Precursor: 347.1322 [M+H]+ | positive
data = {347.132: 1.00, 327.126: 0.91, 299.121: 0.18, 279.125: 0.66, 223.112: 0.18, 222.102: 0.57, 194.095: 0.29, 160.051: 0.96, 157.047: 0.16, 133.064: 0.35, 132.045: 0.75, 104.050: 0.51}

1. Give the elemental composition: C17H16F2N4O2
2. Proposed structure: CN(Cc1cccc(OC(F)F)c1)C(=O)c1ccc2c(c1)nnn2C
3. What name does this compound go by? N-{[3-(difluoromethoxy)phenyl]methyl}-N,1-dimethyl-1H-1,2,3-benzotriazole-5-carboxamide
4. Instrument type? Bruker timsTOF Pro 2
5. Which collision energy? 20/40/60 eV combined
6. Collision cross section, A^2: 172.4
